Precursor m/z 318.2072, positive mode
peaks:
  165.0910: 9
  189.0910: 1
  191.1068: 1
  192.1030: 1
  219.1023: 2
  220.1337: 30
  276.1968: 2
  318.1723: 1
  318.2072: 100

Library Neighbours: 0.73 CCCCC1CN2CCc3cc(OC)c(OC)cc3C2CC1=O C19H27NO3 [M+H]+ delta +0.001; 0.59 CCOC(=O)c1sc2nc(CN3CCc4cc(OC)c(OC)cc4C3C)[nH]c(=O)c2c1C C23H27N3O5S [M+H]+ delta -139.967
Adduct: [M+H]+
Formula: C19H27NO3
Class: Organoheterocyclic compounds / Tetrahydroisoquinolines
Smiles: COc1cc2c(cc1OC)C1CC(=O)C(CC(C)C)CN1CC2
Instrument: Orbitrap ID-X
Collision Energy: 20% (normalized)
